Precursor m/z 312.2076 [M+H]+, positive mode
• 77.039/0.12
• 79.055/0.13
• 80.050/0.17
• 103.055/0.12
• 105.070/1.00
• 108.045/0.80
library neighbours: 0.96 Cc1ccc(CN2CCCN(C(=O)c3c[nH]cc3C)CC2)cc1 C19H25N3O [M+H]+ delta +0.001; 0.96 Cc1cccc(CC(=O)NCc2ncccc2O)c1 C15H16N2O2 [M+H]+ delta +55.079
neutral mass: 311.1998
candidate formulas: C19H25N3O (+1.8 ppm), C16H26FN3O2 (-1.9 ppm), C18H30ClNO (-4.1 ppm); 16 CHNOPSFCl formulas within 10 ppm
formula: C19H25N3O
diagnostic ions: 77.039 = phenyl
smiles: c1ccc(C)c(CN2CCCN(C(=O)c3c[nH]cc3C)CC2)c1
instrument: Bruker timsTOF Pro 2
collision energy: 60 eV
ccs: 173.3
